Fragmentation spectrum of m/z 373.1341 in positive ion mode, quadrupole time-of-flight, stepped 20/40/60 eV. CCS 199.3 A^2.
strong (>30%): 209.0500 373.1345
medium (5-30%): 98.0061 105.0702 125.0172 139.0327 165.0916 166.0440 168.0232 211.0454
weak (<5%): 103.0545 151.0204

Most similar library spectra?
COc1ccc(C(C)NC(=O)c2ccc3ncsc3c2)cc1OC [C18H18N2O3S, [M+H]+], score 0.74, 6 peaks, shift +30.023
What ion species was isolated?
[M+H]+
Which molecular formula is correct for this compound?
C18H20N4O3S
Structure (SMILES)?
COc1ccc(C(C)NC(=O)c2cnc(-c3cnn(C)c3)s2)c(OC)c1
Putative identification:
N-[1-(2,4-dimethoxyphenyl)ethyl]-2-(1-methyl-1H-pyrazol-4-yl)-1,3-thiazole-5-carboxamide
